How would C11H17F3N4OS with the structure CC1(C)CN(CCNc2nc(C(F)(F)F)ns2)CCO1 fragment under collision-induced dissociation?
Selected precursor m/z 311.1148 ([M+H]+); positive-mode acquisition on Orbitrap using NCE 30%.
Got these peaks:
# +++ >30%
196.015 [C5H5F3N3S+] 239.057 [C7H10F3N4S+] 311.115 [C11H18F3N4OS+]
# ++ 5-30%
116.107 [C6H14NO+] 142.123 [C8H16NO+]
# + <5%
88.076 [C4H10NO+] 250.062 [C9H11F3N3S+]
